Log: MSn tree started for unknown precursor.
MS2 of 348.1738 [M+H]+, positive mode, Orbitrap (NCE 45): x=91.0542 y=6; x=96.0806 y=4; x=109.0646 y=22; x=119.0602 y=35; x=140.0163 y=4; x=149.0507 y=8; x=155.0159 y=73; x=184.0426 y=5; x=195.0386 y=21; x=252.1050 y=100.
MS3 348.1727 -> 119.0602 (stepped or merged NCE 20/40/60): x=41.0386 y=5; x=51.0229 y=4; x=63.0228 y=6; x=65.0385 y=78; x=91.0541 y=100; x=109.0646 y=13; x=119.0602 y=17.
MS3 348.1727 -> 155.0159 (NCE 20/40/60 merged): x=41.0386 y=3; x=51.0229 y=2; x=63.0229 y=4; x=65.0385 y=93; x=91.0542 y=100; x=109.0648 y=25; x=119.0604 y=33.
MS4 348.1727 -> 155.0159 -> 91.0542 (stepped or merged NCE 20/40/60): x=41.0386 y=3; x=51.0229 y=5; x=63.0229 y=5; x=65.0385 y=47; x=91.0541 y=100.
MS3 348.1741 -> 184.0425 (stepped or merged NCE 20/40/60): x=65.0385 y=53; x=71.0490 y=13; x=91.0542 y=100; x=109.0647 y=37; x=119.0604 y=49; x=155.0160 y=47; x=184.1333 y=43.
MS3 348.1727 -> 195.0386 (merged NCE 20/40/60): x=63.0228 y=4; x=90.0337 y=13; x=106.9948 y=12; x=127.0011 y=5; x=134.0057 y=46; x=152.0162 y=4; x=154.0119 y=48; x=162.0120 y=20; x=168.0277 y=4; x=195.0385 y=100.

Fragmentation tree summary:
C18H26N3O2S+ -(C11H19NO2S)-> C7H7N2+
C18H26N3O2S+ -(C11H19N3)-> C7H7O2S+ -(O2S)-> C7H7+
C18H26N3O2S+ -(C10H16N2)-> C8H10NO2S+
Question: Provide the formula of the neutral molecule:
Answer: C18H25N3O2S
Question: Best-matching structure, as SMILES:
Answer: c1(S(=O)(=O)N2CCC(Cn3ccnc3CC)CC2)ccc(C)cc1
